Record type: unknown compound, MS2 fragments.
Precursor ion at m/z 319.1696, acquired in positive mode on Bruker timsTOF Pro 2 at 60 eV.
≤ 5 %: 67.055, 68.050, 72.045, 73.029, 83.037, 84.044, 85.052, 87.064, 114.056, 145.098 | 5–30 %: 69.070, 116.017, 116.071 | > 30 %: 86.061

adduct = [M+H]+
formula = C14H26N2O4S
smiles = CC1CC(C)CC(S(=O)(=O)N2CCOC(C(=O)NC)C2)C1
